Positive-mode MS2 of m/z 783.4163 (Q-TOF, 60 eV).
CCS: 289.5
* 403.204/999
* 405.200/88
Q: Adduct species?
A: [2M+Na]+
Q: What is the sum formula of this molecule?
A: C20H32N2O3S
Q: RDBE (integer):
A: 6
